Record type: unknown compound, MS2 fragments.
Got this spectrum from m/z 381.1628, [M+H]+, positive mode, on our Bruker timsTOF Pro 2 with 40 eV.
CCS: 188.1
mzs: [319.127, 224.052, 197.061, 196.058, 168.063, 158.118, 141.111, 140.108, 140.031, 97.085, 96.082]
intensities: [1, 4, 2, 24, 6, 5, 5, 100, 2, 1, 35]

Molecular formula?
C19H22F2N2O4
Top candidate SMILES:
O=C(O)CCC1CCCN(C(=O)C2CCN(c3cc(F)cc(F)c3)C2=O)C1
